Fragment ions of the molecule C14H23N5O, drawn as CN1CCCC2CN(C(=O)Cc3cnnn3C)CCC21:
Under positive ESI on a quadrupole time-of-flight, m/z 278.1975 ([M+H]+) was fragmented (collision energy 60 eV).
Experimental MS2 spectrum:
ms2:
- mz: 82.0292
  intensity: 26
- mz: 82.0660
  intensity: 44
- mz: 84.0815
  intensity: 32
- mz: 94.0656
  intensity: 59
- mz: 95.0730
  intensity: 36
- mz: 96.0447
  intensity: 31
- mz: 96.0813
  intensity: 56
- mz: 98.0970
  intensity: 28
- mz: 110.0970
  intensity: 100
- mz: 122.0975
  intensity: 26
- mz: 124.0512
  intensity: 99
- mz: 124.1125
  intensity: 64
CCS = 163.4
